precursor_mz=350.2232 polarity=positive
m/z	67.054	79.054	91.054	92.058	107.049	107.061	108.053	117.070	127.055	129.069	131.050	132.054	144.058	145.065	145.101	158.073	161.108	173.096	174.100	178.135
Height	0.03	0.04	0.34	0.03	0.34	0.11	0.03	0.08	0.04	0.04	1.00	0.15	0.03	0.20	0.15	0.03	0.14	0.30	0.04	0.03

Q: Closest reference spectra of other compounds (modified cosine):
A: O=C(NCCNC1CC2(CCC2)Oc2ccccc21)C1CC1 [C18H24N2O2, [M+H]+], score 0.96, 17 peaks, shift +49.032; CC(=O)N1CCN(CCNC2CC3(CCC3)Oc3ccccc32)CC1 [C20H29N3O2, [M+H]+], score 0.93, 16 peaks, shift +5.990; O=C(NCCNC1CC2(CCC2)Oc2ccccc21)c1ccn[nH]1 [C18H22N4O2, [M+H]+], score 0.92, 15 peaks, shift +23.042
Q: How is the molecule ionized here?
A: [M+H]+
Q: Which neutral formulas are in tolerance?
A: C22H27N3O (+1.5 ppm), C14H28F5N3O (+1.9 ppm), C19H31N3OS (-8.2 ppm), C14H28FN5O4 (+9.7 ppm); 20 CHNOPSFCl formulas within 10 ppm
Q: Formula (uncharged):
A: C22H27N3O
Q: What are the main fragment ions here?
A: 131.050 C9H7O+; 107.049 C7H7O+; 91.054 C7H7+
Q: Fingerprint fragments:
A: 91.054 = benzyl/tropylium
Q: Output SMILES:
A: c1ccc(N2CCC(NC3CC4(CCC4)Oc4ccccc43)CC2)nc1
Q: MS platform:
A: Bruker timsTOF Pro 2
Q: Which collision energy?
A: 40 eV
Q: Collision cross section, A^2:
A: 181.4
